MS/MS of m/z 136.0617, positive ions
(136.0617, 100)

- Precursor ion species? [M+H]+
- Theoretical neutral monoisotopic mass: 135.0545
- Anyone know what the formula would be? C5H5N5
- Ring/double-bond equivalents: 6
- Which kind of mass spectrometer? Orbitrap ID-X
- Which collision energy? NCE 20
